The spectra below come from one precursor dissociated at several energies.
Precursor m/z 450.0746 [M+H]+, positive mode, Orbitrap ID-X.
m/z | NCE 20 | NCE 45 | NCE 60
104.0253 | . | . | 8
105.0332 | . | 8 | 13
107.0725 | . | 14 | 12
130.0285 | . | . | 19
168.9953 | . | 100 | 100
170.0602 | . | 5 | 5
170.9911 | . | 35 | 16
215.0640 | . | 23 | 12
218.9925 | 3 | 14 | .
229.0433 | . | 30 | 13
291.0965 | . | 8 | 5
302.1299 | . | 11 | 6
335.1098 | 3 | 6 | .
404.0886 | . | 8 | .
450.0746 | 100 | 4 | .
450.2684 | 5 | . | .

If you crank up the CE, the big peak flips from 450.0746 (C20H18F2N3O3S2+) to 168.9953 (C7H5O3S+).
Fragments	229.0433 C12H9N2OS+; 218.9925 C8H5F2O3S+; 215.0640 C12H11N2S+; 170.9911 C7H4FO2S+; 168.9953 C7H5O3S+; 105.0332 C7H5O+
Formula	C20H17F2N3O3S2
Smiles	Cc1ccc(-n2nc3c(c2NC(=O)c2ccccc2S(=O)(=O)C(F)F)CSC3)cc1
